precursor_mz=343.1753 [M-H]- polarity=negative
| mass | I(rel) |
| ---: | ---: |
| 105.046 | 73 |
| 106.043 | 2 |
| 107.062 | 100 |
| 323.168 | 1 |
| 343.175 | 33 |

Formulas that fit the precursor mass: C12H29ClN4O5 (-0.2 ppm), C16H23F3N4O (+0.5 ppm), C17H32Cl2F2 (-6.8 ppm); 46 CHNOPSFCl formulas within 10 ppm. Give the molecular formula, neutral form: C16H23F3N4O. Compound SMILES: C(CC1CCN(CC(F)(F)F)CC1)NC(=O)c1n[nH]c2c1CCC2. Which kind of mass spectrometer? Bruker timsTOF Pro 2. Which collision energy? 40 eV. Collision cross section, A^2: 186.3.
